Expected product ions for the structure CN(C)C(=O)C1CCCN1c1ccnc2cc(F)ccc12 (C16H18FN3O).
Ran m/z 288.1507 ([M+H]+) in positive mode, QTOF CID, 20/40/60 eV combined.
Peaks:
peak 120.038 2
peak 147.048 17 [C9H6FN+]
peak 161.064 42
peak 174.066 6
peak 175.067 9 [C10H8FN2+]
peak 186.062 4
peak 187.067 75 [C11H8FN2+]
peak 189.083 6 [C11H10FN2+]
peak 215.098 6 [C13H12FN2+]
peak 216.105 5 [C13H13FN2+]
peak 288.151 100 [C16H19FN3O+]
CCS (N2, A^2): 162.1
